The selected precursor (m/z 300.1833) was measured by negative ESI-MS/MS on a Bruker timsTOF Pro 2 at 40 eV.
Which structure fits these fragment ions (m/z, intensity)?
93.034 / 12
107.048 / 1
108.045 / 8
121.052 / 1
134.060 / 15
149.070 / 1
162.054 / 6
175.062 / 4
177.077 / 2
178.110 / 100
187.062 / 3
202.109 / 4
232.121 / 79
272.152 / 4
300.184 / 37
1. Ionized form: [M-H]-
2. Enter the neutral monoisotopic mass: 301.1903
3. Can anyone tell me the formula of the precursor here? C16H22N5O-
4. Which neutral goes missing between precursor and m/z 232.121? C5H8
5. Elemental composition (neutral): C16H23N5O
6. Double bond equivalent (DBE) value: 8
7. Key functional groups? amide; secondary amine; aniline nitrogen; piperazine; pyrimidine
8. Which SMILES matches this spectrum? O=C(Nc1cnc(N2CCNCC2)nc1)C1CCC12CCC2
